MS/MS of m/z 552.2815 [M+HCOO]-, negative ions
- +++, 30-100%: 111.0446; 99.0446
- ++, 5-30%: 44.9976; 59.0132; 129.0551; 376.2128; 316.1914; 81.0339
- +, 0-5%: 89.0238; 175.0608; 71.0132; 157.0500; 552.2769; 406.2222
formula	C27H41NO8
precursor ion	C28H42NO10-
fragments	129.0551 C6H9O3-; 111.0446 C6H7O2-; 99.0446 C5H7O2-; 59.0132 C2H3O2-; 44.9976 CHO2-
diagnostic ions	59.0132 = acetate or sugar cross-ring ion
class	Fatty Acyls
np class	Fatty acids > Fatty amides
smiles	C1(C)CC(NC(=O)C=CC(C)OC(C)=O)C(C)OC1CC=C(C)C=CC1OC(C)(O)CC2(CO2)C1O
reported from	Burkholderia thailandensis
instrument	Orbitrap ID-X
collision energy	15% (normalized)
